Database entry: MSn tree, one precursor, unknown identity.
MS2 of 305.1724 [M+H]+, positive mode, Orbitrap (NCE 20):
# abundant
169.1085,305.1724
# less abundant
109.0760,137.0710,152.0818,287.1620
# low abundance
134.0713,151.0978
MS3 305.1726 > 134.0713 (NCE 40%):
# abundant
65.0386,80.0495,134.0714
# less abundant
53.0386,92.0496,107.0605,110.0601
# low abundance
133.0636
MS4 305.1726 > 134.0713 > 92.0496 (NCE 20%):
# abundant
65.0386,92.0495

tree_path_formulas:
C14H21N6O2+ -(C7H13N3O2)-> C7H8N3+ -(CH2N2)-> C6H6N+
Proposed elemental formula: C14H20N6O2. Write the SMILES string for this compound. Cc1cc(C)n(CC(=O)NCC2CCC(c3ncn[nH]3)O2)n1.
